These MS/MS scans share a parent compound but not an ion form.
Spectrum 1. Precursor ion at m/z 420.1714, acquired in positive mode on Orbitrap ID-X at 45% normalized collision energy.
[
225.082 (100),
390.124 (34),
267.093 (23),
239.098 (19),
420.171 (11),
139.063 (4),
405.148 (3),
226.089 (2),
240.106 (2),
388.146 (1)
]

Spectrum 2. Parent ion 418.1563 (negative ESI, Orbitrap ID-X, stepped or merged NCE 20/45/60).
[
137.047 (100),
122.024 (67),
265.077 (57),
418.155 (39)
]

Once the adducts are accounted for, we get 419.1641 from 420.1714 as [M+H]+; 419.1636 from 418.1563 as [M-H]-.
{"formula": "C24H22FN3O3", "fragments": "from the [M-H]- precursor, 137.047 C7H7NO2-", "smiles": "COc1ccc(OC)c(NC(=O)CCc2c(-c3ccc(F)cc3)nc3ccccn23)c1"}
